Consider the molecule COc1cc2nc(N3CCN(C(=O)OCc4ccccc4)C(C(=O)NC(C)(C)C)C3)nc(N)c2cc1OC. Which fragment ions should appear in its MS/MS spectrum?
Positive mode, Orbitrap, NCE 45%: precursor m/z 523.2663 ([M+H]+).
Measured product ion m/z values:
m/z=91.0541, I=100 "C7H7+" | m/z=220.0959, I=3 "C12H14NO3+" | m/z=221.1037, I=5 "C10H13N4O2+" | m/z=233.1036, I=9 "C11H13N4O2+" | m/z=245.1034, I=4 "C12H13N4O2+" | m/z=259.1185, I=3 "C13H15N4O2+" | m/z=286.1304, I=5 "C14H16N5O2+" | m/z=287.1383, I=11 "C16H19N2O3+" | m/z=288.1462, I=28 "C14H18N5O2+" | m/z=331.1276, I=8 | m/z=332.1355, I=27 "C15H18N5O4+"
